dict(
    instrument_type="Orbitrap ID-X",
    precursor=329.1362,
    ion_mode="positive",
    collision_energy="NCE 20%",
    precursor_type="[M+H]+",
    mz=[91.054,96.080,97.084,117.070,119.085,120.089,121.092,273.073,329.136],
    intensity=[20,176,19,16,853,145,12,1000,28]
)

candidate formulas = C10H19F3N6OS (-1.2 ppm), C15H16N6O3 (+1.6 ppm), C13H29O3PS2 (-2.0 ppm), C11H24N2O7S (-4.6 ppm); 30 CHNOPSFCl formulas within 5 ppm
formula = C15H16N6O3
fragments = 273.073 C11H9N6O3+
groups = ester; pyridine; pyrazole
name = IOX4
smiles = n1(-c2ccc(C(=O)OC(C)(C)C)cn2)[nH]cc(-n2ccnn2)c1=O
